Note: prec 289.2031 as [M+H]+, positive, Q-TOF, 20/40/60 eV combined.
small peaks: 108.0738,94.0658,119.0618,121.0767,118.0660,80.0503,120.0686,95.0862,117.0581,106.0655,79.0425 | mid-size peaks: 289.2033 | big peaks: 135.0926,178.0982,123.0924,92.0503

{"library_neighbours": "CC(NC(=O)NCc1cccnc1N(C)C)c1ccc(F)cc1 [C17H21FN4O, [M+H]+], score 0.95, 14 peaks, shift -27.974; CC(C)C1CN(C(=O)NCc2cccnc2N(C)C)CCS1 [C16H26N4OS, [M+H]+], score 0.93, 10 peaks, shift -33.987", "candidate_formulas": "C13H25FN4O2 (-1.1 ppm), C16H24N4O (+2.8 ppm), C15H29ClN2O (-3.5 ppm), C16H32S2 (+4.4 ppm), C11H24F4N4 (+7.3 ppm); 9 CHNOPSFCl formulas within 10 ppm", "formula": "C16H24N4O", "precursor_ion": "C16H25N4O+", "smiles": "C(NC(=O)NC1CC2CCC1C2)c1cccnc1N(C)C"}
